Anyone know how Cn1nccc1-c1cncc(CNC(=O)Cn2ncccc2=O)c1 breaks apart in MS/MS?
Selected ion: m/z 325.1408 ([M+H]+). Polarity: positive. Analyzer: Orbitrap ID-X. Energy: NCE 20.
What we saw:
- DOMINANT [> 30 %]: 137.0344, 189.1134, 325.1407
- INTERMEDIATE [5–30 %]: 97.0395, 109.0395, 172.0869
- MINOR [≤ 5 %]: 127.0500
